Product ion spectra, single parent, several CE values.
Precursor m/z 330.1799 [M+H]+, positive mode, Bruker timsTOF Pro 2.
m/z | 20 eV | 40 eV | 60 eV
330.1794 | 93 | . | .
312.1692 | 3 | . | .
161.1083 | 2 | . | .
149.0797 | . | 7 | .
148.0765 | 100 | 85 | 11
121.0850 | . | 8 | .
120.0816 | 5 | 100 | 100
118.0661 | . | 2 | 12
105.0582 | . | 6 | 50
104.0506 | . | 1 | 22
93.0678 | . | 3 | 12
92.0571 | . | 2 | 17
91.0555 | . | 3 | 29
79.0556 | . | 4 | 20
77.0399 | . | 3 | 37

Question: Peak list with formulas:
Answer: 148.0765 C9H10NO+
Question: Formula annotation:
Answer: C16H22F3N3O
Question: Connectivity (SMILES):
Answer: CN(C)c1cccc(C(=O)NCC2CCN(CC(F)(F)F)C2)c1
